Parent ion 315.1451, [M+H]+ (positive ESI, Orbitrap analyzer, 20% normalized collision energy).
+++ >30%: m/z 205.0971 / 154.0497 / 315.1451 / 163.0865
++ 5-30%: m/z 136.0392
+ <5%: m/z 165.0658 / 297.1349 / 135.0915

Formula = C16H18N4O3
Smiles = c1cc(C)nnc1OC1CCN(C(=O)c2cccn(C)c2=O)C1
